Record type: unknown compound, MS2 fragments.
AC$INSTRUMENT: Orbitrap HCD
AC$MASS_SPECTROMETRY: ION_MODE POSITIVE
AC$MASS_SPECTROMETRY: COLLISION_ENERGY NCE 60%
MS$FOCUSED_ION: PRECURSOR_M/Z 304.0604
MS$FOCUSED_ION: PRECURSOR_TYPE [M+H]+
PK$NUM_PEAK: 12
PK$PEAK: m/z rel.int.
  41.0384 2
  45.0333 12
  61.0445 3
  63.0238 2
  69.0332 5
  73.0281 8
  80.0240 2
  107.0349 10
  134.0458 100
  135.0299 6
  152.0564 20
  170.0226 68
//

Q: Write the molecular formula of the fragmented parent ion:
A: C10H12ClFN5O3+
Q: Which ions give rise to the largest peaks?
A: 170.0226 C5H5ClN5+, 134.0458 C5H4N5+, 73.0281 C3H5O2+, 69.0332 C4H5O+, 45.0333 C2H5O+
Q: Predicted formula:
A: C10H11ClFN5O3
Q: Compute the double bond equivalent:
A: 7
Q: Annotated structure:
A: Nc1nc(Cl)nc2c1ncn2C1OC(CO)C(O)C1F
Q: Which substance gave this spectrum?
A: Clofarabine
